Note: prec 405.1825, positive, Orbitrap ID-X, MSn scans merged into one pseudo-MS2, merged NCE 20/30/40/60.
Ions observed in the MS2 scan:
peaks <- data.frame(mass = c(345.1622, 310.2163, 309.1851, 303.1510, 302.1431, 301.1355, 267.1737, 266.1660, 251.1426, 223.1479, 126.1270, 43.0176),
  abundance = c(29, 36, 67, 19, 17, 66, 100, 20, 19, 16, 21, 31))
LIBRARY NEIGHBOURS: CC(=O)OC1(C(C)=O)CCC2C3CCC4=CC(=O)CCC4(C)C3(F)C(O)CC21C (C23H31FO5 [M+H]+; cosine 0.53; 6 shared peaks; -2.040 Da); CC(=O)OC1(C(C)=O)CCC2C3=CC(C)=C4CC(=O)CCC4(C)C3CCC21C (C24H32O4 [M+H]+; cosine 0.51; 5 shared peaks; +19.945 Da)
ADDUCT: [M+H]+
NEUTRAL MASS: 404.1754
CANDIDATE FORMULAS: C23H29ClO4 (-0.5 ppm), C14H23ClF2N10 (-2.8 ppm), C17H34Cl2O6 (+4.9 ppm); 61 CHNOPSFCl formulas within 5 ppm
FORMULA: C23H29ClO4
FRAGMENTS: 345.1622 C21H26ClO2+; 309.1851 C21H25O2+; 301.1355 C19H22ClO+; 267.1737 C19H23O+; 43.0176 C2H3O+
CLASS: Lipids and lipid-like molecules > Steroids and steroid derivatives > Pregnane steroids
SMILES: CC(=O)OC1(C(C)=O)CCC2C3C=C(Cl)C4=CC(=O)CCC4(C)C3CCC21C
NAME: chlormadinone acetate
